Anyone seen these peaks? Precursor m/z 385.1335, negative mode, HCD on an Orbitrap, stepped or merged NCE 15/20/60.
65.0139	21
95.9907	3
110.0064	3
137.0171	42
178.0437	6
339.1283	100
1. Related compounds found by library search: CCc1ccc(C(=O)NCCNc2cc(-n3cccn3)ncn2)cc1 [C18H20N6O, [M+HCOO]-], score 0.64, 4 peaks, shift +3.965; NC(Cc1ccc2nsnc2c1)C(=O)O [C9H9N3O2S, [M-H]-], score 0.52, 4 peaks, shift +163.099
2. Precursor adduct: [M+HCOO]-
3. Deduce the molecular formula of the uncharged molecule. C18H20N4OS
4. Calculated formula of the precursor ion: C19H21N4O3S-
5. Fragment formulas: 178.0437 C8H8N3S-, 95.9907 C4H2NS-, 65.0139 C3HN2-
6. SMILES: Cc1nc(C)c(-c2cc(C(=O)NCCCc3ccccc3)n[nH]2)s1
